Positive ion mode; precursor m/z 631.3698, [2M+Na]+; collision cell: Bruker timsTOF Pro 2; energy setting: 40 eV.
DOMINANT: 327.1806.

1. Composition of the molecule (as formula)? C16H24N4O2
